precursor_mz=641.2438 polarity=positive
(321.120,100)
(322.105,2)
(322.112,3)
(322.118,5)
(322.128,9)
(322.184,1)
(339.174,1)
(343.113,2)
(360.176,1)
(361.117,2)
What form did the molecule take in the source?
[2M+H]+
Monoisotopic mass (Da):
320.1195
Formula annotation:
C16H20N2O3S
Instrument:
Bruker timsTOF Pro 2
CE:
20 eV
CCS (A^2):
241.4
